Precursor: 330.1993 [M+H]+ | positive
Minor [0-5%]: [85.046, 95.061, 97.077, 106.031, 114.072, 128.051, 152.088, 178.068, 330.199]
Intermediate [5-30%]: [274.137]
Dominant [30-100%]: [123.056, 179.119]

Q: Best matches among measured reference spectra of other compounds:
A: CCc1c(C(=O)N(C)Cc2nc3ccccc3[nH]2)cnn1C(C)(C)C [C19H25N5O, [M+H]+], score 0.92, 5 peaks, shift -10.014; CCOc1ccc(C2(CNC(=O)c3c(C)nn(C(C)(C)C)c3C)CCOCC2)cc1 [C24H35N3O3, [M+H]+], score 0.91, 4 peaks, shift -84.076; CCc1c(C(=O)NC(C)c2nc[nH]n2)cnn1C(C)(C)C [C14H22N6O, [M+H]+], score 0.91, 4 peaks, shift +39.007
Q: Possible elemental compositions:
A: C16H25F2N3O2 (+1.6 ppm), C10H27N5O7 (+3.0 ppm), C12H21F2N9 (+9.8 ppm); 25 CHNOPSFCl formulas within 10 ppm
Q: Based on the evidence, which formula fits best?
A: C16H25F2N3O2
Q: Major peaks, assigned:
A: 274.137 C12H18F2N3O2+; 152.088 C6H12F2NO+; 114.072 C6H9FN+
Q: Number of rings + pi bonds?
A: 5
Q: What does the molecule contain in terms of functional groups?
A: amide; alcohol; piperidine; pyrazole
Q: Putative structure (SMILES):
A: CCc1c(C(=O)N2CCC(F)(F)C(CO)C2)cnn1CC(C)C
Q: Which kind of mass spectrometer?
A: Bruker timsTOF Pro 2
Q: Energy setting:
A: 40 eV
Q: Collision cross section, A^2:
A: 177.6
